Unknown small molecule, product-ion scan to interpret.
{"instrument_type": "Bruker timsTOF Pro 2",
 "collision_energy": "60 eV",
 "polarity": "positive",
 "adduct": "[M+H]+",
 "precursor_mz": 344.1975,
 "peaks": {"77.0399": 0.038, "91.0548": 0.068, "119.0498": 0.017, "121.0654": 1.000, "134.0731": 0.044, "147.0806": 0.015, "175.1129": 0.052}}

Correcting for [M+H]+, the parent compound comes out at 344.1975 - 1.0073 = 343.1902 Da.
Of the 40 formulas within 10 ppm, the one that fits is C19H25N3O3 (+1.8 ppm, RDBE 9).
Explained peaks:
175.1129 C12H15O+, loss of C7H11N3O2
134.0731 C7H8N3+, loss of C12H18O3
121.0654 C8H9O+, loss of C11H17N3O2
91.0548 C7H7+, loss of C12H19N3O3
77.0399 C6H5+, loss of C13H21N3O3; phenyl
Fragment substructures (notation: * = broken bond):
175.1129 *C1(c2ccc(OC)cc2)CCCC1
77.0399 *c1ccc(*)cc1
Confirmed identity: N-(2-{5-[1-(4-methoxyphenyl)cyclopentyl]-1,2,4-oxadiazol-3-yl}propan-2-yl)acetamide, C19H25N3O3, COc1ccc(C2(c3nc(C(C)(C)NC(C)=O)no3)CCCC2)cc1
